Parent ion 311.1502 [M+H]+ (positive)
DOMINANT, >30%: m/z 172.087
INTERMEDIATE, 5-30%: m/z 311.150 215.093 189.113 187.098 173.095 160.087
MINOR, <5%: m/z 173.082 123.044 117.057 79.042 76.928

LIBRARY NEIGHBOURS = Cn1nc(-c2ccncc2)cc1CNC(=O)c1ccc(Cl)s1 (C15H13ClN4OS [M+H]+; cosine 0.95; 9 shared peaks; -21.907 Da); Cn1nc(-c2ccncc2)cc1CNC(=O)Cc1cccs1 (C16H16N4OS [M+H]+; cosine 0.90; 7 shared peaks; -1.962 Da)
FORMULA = C17H18N4O2
PRECURSOR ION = C17H19N4O2+
FRAGMENTS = 215.093 C11H11N4O+, 173.095 C10H11N3+, 172.087 C10H10N3+
SMILES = C(=O)(NCc1cc(-c2ccncc2)nn1C)c1cc(C)oc1C
INSTRUMENT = Orbitrap ID-X
COLLISION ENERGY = NCE 60%
